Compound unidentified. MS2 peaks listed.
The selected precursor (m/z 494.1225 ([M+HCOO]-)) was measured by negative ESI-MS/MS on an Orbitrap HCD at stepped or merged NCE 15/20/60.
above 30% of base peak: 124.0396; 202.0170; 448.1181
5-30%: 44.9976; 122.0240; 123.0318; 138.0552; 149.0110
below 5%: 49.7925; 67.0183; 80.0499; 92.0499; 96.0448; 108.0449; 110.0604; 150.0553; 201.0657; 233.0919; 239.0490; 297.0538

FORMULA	C20H23N3O7S
GROUPS	ester; amide; methoxy; sulfonamide; benzene ring; pyrrolidine
SMILES	COC(=O)c1cc(S(=O)(=O)N2CCCC2C(=O)Nc2ccc3c(c2)OCCO3)cn1C
